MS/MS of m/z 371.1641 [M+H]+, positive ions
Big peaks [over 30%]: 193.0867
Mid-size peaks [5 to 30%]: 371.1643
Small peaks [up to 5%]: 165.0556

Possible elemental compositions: C17H26N2O5S (+1.6 ppm), C19H28Cl2N2O (-2.8 ppm), C10H20F6N6O2 (+4.4 ppm), C12H24F2N6O3S (-8.2 ppm); 85 CHNOPSFCl formulas within 10 ppm. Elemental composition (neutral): C17H26N2O5S. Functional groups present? amide; sulfonamide; benzene ring; piperidine. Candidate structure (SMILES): CCOc1ccc(OCC)c(C(=O)N2CCC(NS(C)(=O)=O)CC2)c1. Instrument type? Bruker timsTOF Pro 2. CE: 20 eV. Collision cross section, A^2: 194.4.
